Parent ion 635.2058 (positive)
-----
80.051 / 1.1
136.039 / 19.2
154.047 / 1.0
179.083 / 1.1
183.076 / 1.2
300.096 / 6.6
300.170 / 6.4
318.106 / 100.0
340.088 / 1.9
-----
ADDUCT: [2M+H]+
FORMULA: C13H14F3N3O3
RDBE: 7
NAME: 4-hydroxy-5-methyl-N-[2-oxo-1-(2,2,2-trifluoroethyl)pyrrolidin-3-yl]pyridine-3-carboxamide
SMILES: Cc1cncc(C(=O)NC2CCN(CC(F)(F)F)C2=O)c1O
INSTRUMENT: Bruker timsTOF Pro 2
COLLISION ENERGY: stepped 20/40/60 eV
CCS: 230.1
